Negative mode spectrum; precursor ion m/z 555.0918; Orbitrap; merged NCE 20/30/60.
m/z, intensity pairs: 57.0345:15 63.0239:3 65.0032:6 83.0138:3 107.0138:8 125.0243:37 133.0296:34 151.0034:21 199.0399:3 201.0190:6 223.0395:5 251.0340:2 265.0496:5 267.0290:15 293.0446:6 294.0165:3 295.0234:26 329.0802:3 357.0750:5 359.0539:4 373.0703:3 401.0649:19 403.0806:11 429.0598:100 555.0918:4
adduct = [M-H]-
formula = C30H20O11
fragments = 429.0598 C24H13O8-; 133.0296 C8H5O2-; 125.0243 C6H5O3-
diagnostic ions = 151.0034 = flavonoid A-ring RDA ion (1,3A-)
class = Flavonoids / Biflavonoids and polyflavonoids
smiles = O=C1c2c(O)cc(O)cc2OC(c2ccc(O)c(O)c2)C1c1c(O)cc(O)c2c(=O)cc(-c3ccc(O)cc3)oc12
name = 3'-Hydroxy-Volkensiflavon
reported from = Garcinia nervosa
